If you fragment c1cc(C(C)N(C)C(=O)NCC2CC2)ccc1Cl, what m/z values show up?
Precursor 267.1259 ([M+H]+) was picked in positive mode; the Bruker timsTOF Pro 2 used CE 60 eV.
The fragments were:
strong (>30%): 77.038 103.054
medium (5-30%): 102.046 139.031
